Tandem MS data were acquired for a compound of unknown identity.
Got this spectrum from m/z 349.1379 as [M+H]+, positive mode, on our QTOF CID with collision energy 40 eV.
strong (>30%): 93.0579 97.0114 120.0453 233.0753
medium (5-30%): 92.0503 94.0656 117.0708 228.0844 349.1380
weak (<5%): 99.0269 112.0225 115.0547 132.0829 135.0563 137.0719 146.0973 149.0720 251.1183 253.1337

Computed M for [M+H]+: 349.1379 - 1.0073 = 348.1306
Elemental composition C21H20N2OS (+2.8 ppm, RDBE 13), picked from 85 formulas within 10 ppm.
Sub-formulas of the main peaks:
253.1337 C16H17N2O+, loss of C5H4S
233.0753 C12H13N2OS+, loss of C9H8
228.0844 C14H14NS+, loss of C7H7NO
120.0453 C7H6NO+, loss of C14H15NS
117.0708 C9H9+, loss of C12H12N2OS
97.0114 C5H5S+, loss of C16H16N2O
94.0656 C6H8N+, loss of C15H13NOS
93.0579 C6H7N+, loss of C15H14NOS
92.0503 C6H6N+, loss of C15H15NOS
Proposed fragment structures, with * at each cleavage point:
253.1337 *N(C(=O)Cc1cccnc1)C1Cc2ccccc2C1
233.0753 *N(Cc1cccs1)C(=O)Cc1cccnc1
228.0844 *N(Cc1cccs1)C1Cc2ccccc2C1
120.0453 *C(=O)Cc1cccnc1
The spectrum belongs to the C21H20N2OS compound O=C(Cc1cccnc1)N(Cc1cccs1)C1Cc2ccccc2C1.
